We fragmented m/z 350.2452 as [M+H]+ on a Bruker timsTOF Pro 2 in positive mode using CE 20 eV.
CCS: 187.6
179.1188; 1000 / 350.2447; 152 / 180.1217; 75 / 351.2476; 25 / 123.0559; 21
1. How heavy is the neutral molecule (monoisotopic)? 349.2365
2. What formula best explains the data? C19H31N3O3
3. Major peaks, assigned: 179.1188 C10H15N2O+
4. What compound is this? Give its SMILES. CCc1c(C(=O)N2CCC(C(=O)OC)C2C(C)C)cnn1CC(C)C
